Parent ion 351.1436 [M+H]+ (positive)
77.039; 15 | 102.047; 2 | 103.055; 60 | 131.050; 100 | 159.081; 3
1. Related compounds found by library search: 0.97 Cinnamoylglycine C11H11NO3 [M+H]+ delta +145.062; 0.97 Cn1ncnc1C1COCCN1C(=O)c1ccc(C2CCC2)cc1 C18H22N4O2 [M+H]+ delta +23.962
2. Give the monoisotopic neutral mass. 350.1354
3. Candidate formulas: C15H22F3N2O2P (-2.2 ppm), C11H25ClF2N4O2S (+2.4 ppm), C17H17F3N4O (+2.5 ppm); 72 CHNOPSFCl formulas within 10 ppm
4. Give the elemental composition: C17H17F3N4O
5. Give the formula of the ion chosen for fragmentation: C17H18F3N4O+
6. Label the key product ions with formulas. 159.081 C11H11O+, 131.050 C9H7O+, 103.055 C8H7+, 77.039 C6H5+
7. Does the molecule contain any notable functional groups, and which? amide; benzene ring; trifluoromethyl
8. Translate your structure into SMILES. O=C(c1ccc(C2CCC2)cc1)N1CCn2c(nnc2C(F)(F)F)C1
9. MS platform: Bruker timsTOF Pro 2
10. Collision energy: 60 eV
11. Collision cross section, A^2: 183.9
